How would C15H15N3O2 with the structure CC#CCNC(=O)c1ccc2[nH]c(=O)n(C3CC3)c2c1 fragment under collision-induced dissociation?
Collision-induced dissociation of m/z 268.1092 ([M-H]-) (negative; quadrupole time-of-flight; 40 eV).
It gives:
MAJOR (above 30% of base peak) at m/z 132.033	144.033	172.064.
MODERATE (5-30%) at m/z 116.038	117.046	131.025	170.036	198.065	200.047	226.060.
MINOR (below 5%) at m/z 89.028	115.029	142.041	157.028	227.069	240.078.
Ion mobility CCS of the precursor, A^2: 174.1
